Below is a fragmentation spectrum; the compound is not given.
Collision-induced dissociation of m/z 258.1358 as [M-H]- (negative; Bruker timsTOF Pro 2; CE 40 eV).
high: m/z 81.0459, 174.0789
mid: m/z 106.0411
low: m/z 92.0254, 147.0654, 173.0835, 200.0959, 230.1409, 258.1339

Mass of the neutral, [M-H]- basis: 258.1358 + 1.0073 = 259.1431 Da
Candidates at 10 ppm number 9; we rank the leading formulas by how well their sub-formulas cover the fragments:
C13H17N5O -0.9 ppm, 98%
C11H22N3O2P -7.3 ppm, 98%
C12H22ClN3O -8.0 ppm, 91%
C12H21NO5 +4.3 ppm, 78%
Fragment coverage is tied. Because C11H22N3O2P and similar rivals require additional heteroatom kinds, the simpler C13H17N5O is chosen (-0.9 ppm; RDBE 8).
Reading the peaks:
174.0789 C8H8N5-, loss of C5H8O
106.0411 C5H4N3-, loss of C8H12N2O
92.0254 C4H2N3-, loss of C9H14N2O
81.0459 C4H5N2-, loss of C9H11N3O
Thus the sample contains 2-{[6-(2-methyl-1H-imidazol-1-yl)pyrazin-2-yl]amino}cyclopentan-1-ol (C13H17N5O), drawn as c1ncc(NC2CCCC2O)nc1-n1ccnc1C.
Remember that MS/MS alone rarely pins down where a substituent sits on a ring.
